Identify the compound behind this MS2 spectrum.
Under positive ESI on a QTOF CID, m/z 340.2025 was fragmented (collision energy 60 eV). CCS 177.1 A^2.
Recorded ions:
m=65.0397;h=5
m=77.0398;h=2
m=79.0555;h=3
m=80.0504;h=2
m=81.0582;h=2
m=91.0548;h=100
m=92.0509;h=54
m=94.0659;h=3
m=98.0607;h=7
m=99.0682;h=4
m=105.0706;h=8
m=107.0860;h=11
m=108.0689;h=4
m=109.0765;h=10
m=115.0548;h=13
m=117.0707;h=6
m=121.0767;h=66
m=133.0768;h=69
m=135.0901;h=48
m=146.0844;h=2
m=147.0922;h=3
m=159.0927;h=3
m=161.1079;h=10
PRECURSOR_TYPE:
[M+H]+
m/z 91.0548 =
C7H7+
Which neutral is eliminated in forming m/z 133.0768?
C12H17NO2
Formula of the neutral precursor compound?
C20H25N3O2
Structural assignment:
Cc1cccc(OC(C)C(=O)N2CCN(c3cccc(C)n3)CC2)c1
